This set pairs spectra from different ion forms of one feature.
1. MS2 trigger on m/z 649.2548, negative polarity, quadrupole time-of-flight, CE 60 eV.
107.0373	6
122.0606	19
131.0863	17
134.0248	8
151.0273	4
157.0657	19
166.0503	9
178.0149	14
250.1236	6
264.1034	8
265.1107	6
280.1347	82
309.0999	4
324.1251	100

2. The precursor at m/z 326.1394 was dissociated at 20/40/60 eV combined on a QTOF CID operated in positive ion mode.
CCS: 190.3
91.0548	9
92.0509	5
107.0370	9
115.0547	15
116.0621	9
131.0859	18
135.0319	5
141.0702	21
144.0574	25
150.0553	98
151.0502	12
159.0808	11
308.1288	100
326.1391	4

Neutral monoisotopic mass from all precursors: 325.1310 from 649.2548 as [2M-H]-; 325.1321 from 326.1394 as [M+H]+.
Formula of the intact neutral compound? C19H19NO4
What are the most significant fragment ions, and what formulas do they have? from the [M+H]+ precursor, 308.1288 C19H18NO3+; 150.0553 C8H8NO2+; 144.0574 C10H8O+; 141.0702 C11H9+; 131.0859 C10H11+
Top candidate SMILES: OC(=O)c1ccc(NC(=O)C2CC2c2cccc(C)c2)cc1OC
